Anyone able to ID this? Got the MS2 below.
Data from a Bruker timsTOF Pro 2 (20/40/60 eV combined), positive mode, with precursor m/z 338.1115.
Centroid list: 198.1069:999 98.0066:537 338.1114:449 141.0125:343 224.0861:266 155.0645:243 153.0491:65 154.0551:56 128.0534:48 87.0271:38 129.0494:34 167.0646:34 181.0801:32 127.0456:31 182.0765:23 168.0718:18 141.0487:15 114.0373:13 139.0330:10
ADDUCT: [M+H]+
NEUTRAL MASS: 337.1031
PRECURSOR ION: C14H20N5OS2+
FRAGMENTS: 198.1069 C9H16N3S+, 141.0125 C5H5N2OS+, 98.0066 C4H4NS+
FORMULA: C14H19N5OS2
RDBE: 8
GROUPS: aniline nitrogen; urea; piperazine; thiazole
SMILES: Cc1nc(N2CCN(C(=O)NCc3nccs3)CC2)sc1C
